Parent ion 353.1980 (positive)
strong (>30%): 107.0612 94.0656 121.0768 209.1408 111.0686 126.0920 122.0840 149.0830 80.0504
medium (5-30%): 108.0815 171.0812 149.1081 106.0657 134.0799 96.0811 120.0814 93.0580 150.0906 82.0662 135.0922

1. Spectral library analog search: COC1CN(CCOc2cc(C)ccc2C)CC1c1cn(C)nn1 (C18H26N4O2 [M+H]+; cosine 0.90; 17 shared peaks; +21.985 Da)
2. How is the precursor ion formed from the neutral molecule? [M+H]+
3. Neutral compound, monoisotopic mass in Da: 352.1899
4. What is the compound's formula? C20H24N4O2
5. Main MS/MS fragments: 209.1408 C10H17N4O+, 126.0920 C7H12NO+, 121.0768 C7H9N2+, 107.0612 C6H7N2+, 94.0656 C6H8N+
6. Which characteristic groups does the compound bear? methoxy, tertiary amine, benzene ring, pyrrolidine
7. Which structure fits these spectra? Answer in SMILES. COC1CN(CCOc2cccc3ccccc23)CC1c1cn(C)nn1
8. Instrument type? Bruker timsTOF Pro 2
9. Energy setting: 40 eV
10. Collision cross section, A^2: 184.0
